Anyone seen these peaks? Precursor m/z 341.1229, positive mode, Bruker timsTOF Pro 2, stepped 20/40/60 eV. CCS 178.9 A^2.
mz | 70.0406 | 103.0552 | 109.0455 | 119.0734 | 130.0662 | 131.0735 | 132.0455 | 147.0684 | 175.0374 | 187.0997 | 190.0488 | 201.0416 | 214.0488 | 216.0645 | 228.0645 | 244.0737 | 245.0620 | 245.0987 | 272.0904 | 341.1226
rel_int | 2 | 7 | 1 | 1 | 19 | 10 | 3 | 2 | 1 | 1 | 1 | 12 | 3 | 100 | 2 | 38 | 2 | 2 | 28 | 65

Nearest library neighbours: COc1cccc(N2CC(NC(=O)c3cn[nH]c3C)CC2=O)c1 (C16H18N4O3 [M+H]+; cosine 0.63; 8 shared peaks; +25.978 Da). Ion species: [M+H]+. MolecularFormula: C15H15F3N4O2. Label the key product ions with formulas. 272.0904 C13H13F3NO2+, 216.0645 C10H9F3NO+, 214.0488 C10H7F3NO+. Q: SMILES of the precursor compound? CC(C(=O)N1CCCc2cc(OC(F)(F)F)ccc21)n1cncn1.
